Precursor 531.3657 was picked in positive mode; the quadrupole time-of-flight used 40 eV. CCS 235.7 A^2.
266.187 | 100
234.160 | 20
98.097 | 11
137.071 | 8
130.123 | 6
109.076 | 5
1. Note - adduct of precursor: [2M+H]+
2. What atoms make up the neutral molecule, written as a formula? C14H23N3O2
3. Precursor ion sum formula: C28H47N6O4+
4. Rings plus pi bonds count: 5
5. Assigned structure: COC1CCCN(C(=O)Cc2c(C)n[nH]c2C)CC1
